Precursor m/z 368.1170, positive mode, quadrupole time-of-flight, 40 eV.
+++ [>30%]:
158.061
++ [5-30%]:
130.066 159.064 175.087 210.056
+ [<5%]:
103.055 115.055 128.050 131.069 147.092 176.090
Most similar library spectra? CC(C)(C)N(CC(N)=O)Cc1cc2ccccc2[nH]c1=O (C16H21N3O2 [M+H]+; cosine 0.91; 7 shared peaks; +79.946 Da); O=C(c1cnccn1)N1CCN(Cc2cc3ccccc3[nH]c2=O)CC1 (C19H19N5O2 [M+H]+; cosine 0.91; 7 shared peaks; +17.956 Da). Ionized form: [M+H]+. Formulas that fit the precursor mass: C20H18ClN3O2 (+2.6 ppm), C18H14FN5O3 (+4.5 ppm), C16H24Cl2FNO3 (-5.5 ppm); 109 CHNOPSFCl formulas within 10 ppm. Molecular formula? C20H18ClN3O2. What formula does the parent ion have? C20H19ClN3O2+. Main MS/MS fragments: 175.087 C10H11N2O+, 158.061 C10H8NO+, 130.066 C9H8N+. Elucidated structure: O=C1NCCN(Cc2cc3ccccc3[nH]c2=O)C1c1ccccc1Cl. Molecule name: 3-{[2-(2-chlorophenyl)-3-oxopiperazin-1-yl]methyl}-1,2-dihydroquinolin-2-one.
